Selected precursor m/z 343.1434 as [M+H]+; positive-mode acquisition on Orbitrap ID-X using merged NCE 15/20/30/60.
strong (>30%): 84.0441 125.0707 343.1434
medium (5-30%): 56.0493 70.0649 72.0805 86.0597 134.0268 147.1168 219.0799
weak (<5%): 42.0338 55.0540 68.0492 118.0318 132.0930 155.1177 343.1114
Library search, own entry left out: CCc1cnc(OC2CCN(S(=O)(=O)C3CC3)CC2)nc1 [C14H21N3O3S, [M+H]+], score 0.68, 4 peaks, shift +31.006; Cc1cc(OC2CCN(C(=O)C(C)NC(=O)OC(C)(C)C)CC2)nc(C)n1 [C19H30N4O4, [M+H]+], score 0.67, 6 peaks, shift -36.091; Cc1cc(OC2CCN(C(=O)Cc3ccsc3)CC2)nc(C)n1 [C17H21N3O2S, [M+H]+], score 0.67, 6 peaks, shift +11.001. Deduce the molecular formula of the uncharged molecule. C14H22N4O4S. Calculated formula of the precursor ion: C14H23N4O4S+. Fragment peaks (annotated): 219.0799 C8H15N2O3S+, 125.0707 C6H9N2O+, 86.0597 C4H8NO+, 84.0441 C4H6NO+, 56.0493 C3H6N+. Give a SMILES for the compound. Cc1cc(OC2CCN(S(=O)(=O)N3CCOCC3)C2)nc(C)n1.
